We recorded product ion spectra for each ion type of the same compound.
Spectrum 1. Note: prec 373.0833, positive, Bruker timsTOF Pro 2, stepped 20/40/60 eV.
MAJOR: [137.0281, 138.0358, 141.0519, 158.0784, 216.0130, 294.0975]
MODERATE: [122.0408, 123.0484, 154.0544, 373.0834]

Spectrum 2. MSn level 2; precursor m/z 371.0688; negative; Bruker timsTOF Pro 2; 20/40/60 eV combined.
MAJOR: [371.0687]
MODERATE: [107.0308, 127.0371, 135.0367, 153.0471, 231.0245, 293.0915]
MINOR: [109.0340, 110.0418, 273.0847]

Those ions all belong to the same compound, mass 372.0760 from 373.0833 as [M+H]+; 372.0761 from 371.0688 as [M-H]-.
Provide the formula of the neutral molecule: C16H15F3N2O3S. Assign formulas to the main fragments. from the [M+H]+ precursor, 294.0975 C15H13F3N2O+; 216.0130 C8H7FNO3S+. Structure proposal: O=C(NCCc1cc(F)ccc1F)c1cc(F)ccc1NS(C)(=O)=O.
